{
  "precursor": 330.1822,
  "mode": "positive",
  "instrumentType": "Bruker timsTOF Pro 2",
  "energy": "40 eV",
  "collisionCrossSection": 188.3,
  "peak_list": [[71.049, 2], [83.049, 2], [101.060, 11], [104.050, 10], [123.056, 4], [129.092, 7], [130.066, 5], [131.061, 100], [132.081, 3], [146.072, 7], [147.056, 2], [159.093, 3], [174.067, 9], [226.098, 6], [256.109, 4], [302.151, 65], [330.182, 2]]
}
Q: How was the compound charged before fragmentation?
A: [M+H]+
Q: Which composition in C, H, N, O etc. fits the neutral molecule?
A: C18H23N3O3
Q: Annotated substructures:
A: pyridine
Q: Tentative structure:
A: c1cnccc1C1(c2noc(C3(OCC)CCOCC3)n2)CCC1
